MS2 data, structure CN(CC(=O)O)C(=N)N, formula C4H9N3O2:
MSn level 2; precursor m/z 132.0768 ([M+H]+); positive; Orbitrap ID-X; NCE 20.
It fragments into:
moz = [43.029, 44.049, 87.055, 90.055, 114.066, 132.077]
int = [4.1, 34.5, 3.8, 100.0, 2.6, 61.5]
annotation = ["CH3N2+", "C2H6N+", "C3H7N2O+", "C3H8NO2+", "C4H8N3O+", "C4H10N3O2+"]
